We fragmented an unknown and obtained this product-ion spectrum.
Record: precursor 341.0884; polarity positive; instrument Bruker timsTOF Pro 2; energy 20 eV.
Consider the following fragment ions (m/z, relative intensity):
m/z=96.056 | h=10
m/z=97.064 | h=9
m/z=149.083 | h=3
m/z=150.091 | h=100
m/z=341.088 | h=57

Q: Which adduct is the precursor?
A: [M+H]+
Q: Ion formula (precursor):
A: C14H15F2N4O2S+
Q: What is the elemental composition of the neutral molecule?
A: C14H14F2N4O2S
Q: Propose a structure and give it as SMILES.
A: n1(CCCC#N)ccc(NS(=O)(=O)c2cc(F)c(C)cc2F)n1
